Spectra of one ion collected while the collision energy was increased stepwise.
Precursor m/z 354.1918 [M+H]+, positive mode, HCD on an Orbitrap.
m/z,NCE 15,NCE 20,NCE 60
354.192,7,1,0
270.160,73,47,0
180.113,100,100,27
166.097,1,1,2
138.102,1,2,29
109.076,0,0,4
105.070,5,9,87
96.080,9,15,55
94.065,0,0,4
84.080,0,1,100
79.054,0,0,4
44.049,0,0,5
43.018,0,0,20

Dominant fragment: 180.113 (C9H14N3O+) at low energy, 84.080 (C5H10N+) at high energy.
1. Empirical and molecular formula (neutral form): C19H23N5O2
2. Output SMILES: N1(Cc2nc(Cc3ccc(C)cc3)no2)CCCCC1c1nc(C)no1
3. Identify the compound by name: 3-methyl-5-(1-{[3-(4-methylbenzyl)-1,2,4-oxadiazol-5-yl]methyl}-2-piperidyl)-1,2,4-oxadiazole
